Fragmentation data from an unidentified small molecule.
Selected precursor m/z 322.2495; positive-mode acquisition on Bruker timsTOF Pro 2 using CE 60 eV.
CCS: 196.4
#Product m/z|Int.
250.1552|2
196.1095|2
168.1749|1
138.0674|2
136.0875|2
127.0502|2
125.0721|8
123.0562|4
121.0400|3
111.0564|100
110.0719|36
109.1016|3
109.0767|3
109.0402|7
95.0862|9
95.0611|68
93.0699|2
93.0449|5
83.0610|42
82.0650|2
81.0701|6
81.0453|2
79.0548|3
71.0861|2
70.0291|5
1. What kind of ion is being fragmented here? [M+H]+
2. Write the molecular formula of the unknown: C18H31N3O2
3. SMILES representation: n1(C)cc(C(OC)C(=O)NC2CCC(C(C)(C)CC)CC2)cn1
